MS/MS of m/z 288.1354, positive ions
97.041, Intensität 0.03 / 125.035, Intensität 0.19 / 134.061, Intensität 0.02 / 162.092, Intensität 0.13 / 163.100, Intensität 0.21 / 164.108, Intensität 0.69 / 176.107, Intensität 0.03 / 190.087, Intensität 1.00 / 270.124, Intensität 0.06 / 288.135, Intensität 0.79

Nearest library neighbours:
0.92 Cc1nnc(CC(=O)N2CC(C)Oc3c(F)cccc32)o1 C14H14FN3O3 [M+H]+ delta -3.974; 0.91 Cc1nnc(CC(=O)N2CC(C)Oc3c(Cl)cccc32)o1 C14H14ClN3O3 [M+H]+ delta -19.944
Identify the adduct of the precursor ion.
[M+H]+
Chemical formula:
C15H17N3O3
Tentative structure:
Cc1ccc2c(c1)N(C(=O)Cc1nnc(C)o1)CC(C)O2
MS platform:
Bruker timsTOF Pro 2
Collision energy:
20 eV
